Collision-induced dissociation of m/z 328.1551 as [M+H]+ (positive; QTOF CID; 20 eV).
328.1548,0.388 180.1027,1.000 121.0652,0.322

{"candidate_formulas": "C16H22FNO5 (-1.2 ppm), C19H21NO4 (+2.3 ppm), C9H20ClF2N9 (-6.1 ppm), C14H30ClNOS2 (+6.4 ppm), C10H20F3N7S (+7.7 ppm); 38 CHNOPSFCl formulas within 10 ppm", "formula": "C19H21NO4", "fragments": "180.1027 C10H14NO2+, 121.0652 C8H9O+", "rdbe": "10", "name": "N-[(2,3-dihydro-1,4-benzodioxin-2-yl)methyl]-2-(2-methoxyphenyl)-N-methylacetamide", "smiles": "COc1ccccc1CC(=O)N(C)CC1COc2ccccc2O1"}
